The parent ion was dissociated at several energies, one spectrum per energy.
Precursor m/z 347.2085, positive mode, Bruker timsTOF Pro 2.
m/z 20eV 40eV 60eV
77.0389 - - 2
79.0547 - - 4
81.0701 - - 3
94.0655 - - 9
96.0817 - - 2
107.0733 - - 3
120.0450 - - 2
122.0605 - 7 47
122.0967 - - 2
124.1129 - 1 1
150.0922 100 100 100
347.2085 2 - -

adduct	[M+H]+
fragments	150.0922 C9H12NO+; 122.0605 C7H8NO+
formula	C18H26N4O3
smiles	CCn1c(C)cc(C(=O)NCC2CC(c3nc(C)no3)CC2O)c1C
